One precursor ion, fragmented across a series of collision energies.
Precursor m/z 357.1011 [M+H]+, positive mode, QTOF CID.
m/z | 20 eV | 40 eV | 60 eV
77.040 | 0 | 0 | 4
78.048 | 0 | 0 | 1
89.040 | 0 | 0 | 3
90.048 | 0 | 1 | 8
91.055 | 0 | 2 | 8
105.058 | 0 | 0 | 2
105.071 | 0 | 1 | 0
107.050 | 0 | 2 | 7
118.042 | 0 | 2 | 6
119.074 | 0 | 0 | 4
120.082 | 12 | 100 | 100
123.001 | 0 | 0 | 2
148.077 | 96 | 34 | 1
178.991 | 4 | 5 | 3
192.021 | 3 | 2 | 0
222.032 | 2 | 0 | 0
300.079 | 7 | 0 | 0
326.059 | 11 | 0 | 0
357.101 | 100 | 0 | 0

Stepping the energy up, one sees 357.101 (C19H18ClN2O3+) lose its lead to 120.082 (C8H10N+).
Top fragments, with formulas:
326.059 C18H13ClNO3+, 148.077 C9H10NO+, 120.082 C8H10N+
Suggest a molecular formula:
C19H17ClN2O3
Structure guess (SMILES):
o1c(C(=O)N(C)Cc2ccc(C(=O)NC)cc2)cc2cc(Cl)ccc12
Name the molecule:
5-chloro-N-methyl-N-{[4-(methylcarbamoyl)phenyl]methyl}-1-benzofuran-2-carboxamide
